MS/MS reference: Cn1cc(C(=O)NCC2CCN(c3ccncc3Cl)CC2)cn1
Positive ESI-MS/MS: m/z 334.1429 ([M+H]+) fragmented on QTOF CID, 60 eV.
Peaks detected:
strong (>30%): 109.040 [C5H5N2O+]
medium (5-30%): 113.003 141.022 [C6H6ClN2+] 142.029
weak (<5%): 82.029 [C4H4NO+] 114.011 [C5H5ClN+] 129.020 128.015 78.034 [C5H4N+] 127.019
